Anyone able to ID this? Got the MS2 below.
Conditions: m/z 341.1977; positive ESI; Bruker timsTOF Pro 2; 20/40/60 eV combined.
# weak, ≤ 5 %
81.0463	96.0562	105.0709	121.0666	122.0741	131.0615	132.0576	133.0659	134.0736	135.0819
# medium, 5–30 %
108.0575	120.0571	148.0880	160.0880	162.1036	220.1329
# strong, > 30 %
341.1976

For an [M+H]+ ion, the uncharged species has mass 341.1977 - 1.0073 = 340.1904 Da.
Of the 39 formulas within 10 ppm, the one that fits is C19H24N4O2 (+1.5 ppm, RDBE 10).
Which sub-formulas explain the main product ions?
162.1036 C9H12N3+, loss of C10H13NO2
160.0880 C9H10N3+, loss of C10H15NO2
148.0880 C8H10N3+, loss of C11H15NO2
120.0571 C6H6N3+, loss of C13H19NO2
108.0575 C5H6N3+, loss of C14H19NO2
Final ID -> Cc1cccc(C)c1OCC(=O)NCC1CCCN1c1cccnn1 | C19H24N4O2
